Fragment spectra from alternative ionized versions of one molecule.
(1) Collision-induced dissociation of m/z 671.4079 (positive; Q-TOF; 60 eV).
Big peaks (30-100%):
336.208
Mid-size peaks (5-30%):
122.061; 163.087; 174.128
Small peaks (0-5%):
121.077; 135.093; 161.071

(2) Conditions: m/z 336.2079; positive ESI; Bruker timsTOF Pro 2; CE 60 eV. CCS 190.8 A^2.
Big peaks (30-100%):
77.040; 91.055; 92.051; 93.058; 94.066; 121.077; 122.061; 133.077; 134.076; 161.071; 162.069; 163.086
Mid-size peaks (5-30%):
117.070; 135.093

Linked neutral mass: 335.2003 from 671.4079 as [2M+H]+; 335.2006 from 336.2079 as [M+H]+
Question: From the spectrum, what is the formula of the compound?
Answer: C21H25N3O
Question: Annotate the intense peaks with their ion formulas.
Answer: from the [2M+H]+ precursor, 336.208 C21H26N3O+; 174.128 C12H16N+; 163.087 C9H11N2O+; 122.061 C7H8NO+; 121.077 C7H9N2+
Question: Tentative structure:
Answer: Cc1ncc(C(=O)N2CCC(c3ccccc3)CC2C)c(C2CC2)n1
Question: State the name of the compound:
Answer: 4-cyclopropyl-2-methyl-5-(2-methyl-4-phenylpiperidine-1-carbonyl)pyrimidine
